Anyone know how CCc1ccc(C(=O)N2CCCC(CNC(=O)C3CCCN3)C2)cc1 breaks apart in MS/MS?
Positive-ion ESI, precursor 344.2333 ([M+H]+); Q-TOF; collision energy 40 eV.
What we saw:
- High [30-100%]: 133.066
- Mid [5-30%]: 105.070 230.155 247.182
- Low [0-5%]: 70.066
